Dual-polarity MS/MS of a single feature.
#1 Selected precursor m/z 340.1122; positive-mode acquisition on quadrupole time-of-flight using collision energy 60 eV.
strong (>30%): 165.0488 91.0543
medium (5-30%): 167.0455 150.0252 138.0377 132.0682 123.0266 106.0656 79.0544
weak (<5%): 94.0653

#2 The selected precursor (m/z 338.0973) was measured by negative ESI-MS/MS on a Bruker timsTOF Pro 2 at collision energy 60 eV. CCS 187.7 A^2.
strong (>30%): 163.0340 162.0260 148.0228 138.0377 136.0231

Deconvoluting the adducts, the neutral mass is 339.1049 from 340.1122 as [M+H]+; 339.1046 from 338.0973 as [M-H]-.
formula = C18H17N3O2S
fragments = from the [M+H]+ precursor, 165.0488 C8H9N2S+, 150.0252 C7H6N2S+, 106.0656 C7H8N+, 91.0543 C7H7+, 79.0544 C6H7+
smiles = Cc1ccc2nc(NC(=O)CNC(=O)Cc3ccccc3)sc2c1
